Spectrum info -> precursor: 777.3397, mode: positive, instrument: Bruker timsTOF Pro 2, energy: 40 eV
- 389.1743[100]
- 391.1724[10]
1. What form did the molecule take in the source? [2M+H]+
2. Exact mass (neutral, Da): 388.1666
3. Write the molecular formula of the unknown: C20H25ClN4O2
4. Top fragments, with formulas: 389.1743 C20H26ClN4O2+
